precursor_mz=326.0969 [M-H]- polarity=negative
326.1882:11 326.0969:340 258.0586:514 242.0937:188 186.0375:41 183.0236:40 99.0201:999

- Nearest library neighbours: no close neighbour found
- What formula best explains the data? C17H17N3O2S
- What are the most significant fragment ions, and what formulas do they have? 242.0937 C13H12N3O2-; 183.0236 C7H7N2O2S-; 99.0201 C3H3N2O2-
- Enter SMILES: O=C(CNC(=O)c1cccs1)NCCc1c[nH]c2ccccc12
- Name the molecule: N-[2-(1H-indol-3-yl)ethyl]-2-[(thiophen-2-yl)formamido]acetamide
- MS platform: Orbitrap ID-X
- Energy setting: 20% (normalized)
